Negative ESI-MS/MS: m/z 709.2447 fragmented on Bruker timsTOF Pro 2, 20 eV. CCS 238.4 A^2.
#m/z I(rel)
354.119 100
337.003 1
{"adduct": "[2M-H]-", "formula": "C15H16F3N5O2", "fragments": "354.119 C15H15F3N5O2-"}
